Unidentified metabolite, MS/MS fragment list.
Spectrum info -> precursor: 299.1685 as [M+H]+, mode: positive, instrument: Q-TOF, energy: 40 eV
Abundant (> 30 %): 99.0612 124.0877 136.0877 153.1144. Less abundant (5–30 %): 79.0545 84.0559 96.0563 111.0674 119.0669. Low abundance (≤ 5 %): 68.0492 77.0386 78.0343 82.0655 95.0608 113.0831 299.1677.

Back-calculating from [M+H]+, 299.1685 - 1.0073 yields a neutral mass of 298.1612 Da.
Elemental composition C14H20F2N4O (+2.4 ppm, RDBE 6), picked from 22 formulas within 10 ppm.
Product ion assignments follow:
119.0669 C6H9F2+, loss of C8H12N4O
99.0612 C6H8F+, loss of C8H13FN4O
84.0559 C3H6N3+, loss of C11H15F2NO
79.0545 C6H7+, loss of C8H14F2N4O
Final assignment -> N-[(4-cyclopropyl-5-methyl-4H-1,2,4-triazol-3-yl)methyl]-4,4-difluorocyclohexane-1-carboxamide, C14H20F2N4O, Cc1nnc(CNC(=O)C2CCC(F)(F)CC2)n1C1CC1
